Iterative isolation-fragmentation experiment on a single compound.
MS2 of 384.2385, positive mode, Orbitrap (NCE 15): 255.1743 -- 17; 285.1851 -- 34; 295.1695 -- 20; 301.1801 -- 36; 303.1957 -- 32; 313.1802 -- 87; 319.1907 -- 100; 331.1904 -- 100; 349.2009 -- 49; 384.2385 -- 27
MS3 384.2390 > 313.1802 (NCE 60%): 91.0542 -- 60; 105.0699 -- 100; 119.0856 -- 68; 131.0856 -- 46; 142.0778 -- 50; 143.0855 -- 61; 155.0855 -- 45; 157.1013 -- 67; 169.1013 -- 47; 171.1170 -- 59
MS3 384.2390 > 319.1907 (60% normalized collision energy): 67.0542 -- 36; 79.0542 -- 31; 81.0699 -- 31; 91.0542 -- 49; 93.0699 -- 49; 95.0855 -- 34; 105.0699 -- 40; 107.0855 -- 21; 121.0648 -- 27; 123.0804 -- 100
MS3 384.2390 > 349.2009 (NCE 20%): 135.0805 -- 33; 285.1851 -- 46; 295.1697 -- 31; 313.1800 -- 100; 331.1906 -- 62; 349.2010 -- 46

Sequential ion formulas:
C20H34NO6+ -(H9NO3)-> C20H25O3+
C20H34NO6+ -(CH7NO2)-> C19H27O4+
C20H34NO6+ -(H5NO)-> C20H29O5+
Adduct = [M+NH4]+
Formula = C20H30O6
Name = challenge-230
Smiles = CC1CCC2(C)C(CC(O)C(O)C23CO3)C1(C)CCC1=CC(O)OC1=O
